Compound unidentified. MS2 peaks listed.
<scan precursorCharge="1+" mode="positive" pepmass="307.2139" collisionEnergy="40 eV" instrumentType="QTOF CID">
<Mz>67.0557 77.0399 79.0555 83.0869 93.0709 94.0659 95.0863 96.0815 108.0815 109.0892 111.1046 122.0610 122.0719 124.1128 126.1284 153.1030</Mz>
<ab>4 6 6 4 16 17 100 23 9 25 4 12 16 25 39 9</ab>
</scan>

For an [M+H]+ ion, the uncharged species has mass 307.2139 - 1.0073 = 306.2066 Da.
12 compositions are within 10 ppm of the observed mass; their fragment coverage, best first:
C16H26N4O2 +3.4 ppm, 89%
C9H23FN10O +8.5 ppm, 84%
C9H26N10S +1.2 ppm, 77%
C11H24F2N8 -8.4 ppm, 77%
C21H26N2 -9.7 ppm, 77%
Looks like C16H26N4O2 is the answer: fragments fit, +3.4 ppm, RDBE 6.
Main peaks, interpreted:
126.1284 C8H16N+, loss of C8H11N3O2
124.1128 C8H14N+, loss of C8H13N3O2
109.0892 C7H11N+, loss of C9H16N3O2
96.0815 C6H10N+, loss of C10H17N3O2
95.0863 C7H11+, loss of C9H16N4O2
94.0659 C6H8N+, loss of C10H19N3O2
93.0709 C7H9+, loss of C9H18N4O2
The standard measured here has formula C16H26N4O2 and structure COC1(C)CC(N(C)C(=O)C2CCc3[nH]nnc3C2)C1(C)C.
